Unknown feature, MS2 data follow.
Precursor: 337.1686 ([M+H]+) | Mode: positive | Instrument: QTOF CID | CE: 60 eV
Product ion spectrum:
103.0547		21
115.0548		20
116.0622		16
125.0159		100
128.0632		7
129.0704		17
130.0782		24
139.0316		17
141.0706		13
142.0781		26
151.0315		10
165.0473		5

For [M+H]+ the neutral molecule weighs 337.1686 - 1.0073 = 336.1613.
Of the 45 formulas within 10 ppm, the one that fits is C18H25ClN2O2 (+2.6 ppm, RDBE 7).
So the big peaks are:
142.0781 C11H10+, loss of C7H16ClN2O2
139.0316 C8H8Cl+, loss of C10H18N2O2
130.0782 C10H10+, loss of C8H16ClN2O2
129.0704 C10H9+, loss of C8H17ClN2O2
125.0159 C7H6Cl+, loss of C11H20N2O2; chlorobenzyl
115.0548 C9H7+, loss of C9H19ClN2O2
103.0547 C8H7+, loss of C10H19ClN2O2
The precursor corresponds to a C18H25ClN2O2 species with structure CNCC1CCN(C(=O)C2(c3ccccc3Cl)CCOCC2)C1.
Stereo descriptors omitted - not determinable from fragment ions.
